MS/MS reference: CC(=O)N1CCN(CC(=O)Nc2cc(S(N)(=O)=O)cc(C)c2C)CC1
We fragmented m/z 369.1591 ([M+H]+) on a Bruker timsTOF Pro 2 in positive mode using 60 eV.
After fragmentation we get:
70.0653 38
82.0655 5
84.0685 17
86.0591 7
97.0757 2
99.0915 100
112.0759 47
133.0646 2
141.1024 14
